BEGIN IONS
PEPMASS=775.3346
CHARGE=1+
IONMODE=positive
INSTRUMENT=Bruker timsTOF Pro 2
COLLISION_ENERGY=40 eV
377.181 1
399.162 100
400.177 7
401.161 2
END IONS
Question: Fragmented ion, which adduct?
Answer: [2M+Na]+
Question: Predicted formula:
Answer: C16H23F3N4O3
Question: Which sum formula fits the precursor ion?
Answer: C32H46F6N8NaO6+
